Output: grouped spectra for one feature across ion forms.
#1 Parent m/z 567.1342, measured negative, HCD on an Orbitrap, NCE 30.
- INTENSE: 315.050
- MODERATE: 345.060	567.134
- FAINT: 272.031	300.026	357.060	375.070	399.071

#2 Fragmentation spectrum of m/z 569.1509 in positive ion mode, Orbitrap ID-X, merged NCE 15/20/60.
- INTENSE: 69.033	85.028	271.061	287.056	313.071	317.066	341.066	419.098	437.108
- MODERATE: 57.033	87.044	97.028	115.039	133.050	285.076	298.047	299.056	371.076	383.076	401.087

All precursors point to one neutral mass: 568.1415 from 567.1342 as [M-H]-, 568.1436 from 569.1509 as [M+H]+.
- Which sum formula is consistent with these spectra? C25H28O15
- List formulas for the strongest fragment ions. from the [M-H]- precursor, 399.071 C20H15O9-, 345.060 C17H13O8-, 315.050 C16H11O7-
- Which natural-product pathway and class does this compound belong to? Shikimates and Phenylpropanoids / Xanthones
- What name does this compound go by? Polygalaxanthone III
- Best-matching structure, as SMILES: COc1cc2c(=O)c3c(O)c(C4OC(COC5OCC(O)(CO)C5O)C(O)C(O)C4O)c(O)cc3oc2cc1O
- Which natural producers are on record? Polygala tenuifolia, Polygala sibirica
